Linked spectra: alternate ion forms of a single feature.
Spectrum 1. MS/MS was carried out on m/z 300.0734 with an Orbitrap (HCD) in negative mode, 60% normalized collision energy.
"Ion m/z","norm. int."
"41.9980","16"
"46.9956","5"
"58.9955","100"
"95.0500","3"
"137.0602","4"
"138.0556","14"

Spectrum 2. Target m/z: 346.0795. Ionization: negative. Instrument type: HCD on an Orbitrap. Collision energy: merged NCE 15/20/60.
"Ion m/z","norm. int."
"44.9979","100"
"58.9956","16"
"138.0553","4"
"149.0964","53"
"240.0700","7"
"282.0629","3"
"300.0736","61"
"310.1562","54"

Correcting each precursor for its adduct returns 301.0807 from 300.0734 as [M-H]-; 301.0813 from 346.0795 as [M+HCOO]-.
- Composition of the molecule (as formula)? C13H19NO3S2
- MS2 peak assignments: from the [M-H]- precursor, 138.0556 C7H8NO2-, 137.0602 C8H9O2-, 58.9955 C2H3S-, 46.9956 CH3S-, 41.9980 CNO-
- What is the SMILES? Cc1cc(C(=O)NCC2(O)CSCCSC2)c(C)o1
